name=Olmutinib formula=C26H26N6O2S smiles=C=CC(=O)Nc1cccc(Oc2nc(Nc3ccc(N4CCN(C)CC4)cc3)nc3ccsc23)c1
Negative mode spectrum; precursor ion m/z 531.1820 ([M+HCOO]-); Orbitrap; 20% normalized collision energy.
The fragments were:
MZ	Relative intensity	Annotation
485.175	1.000	C26H25N6O2S-
162.055	0.154
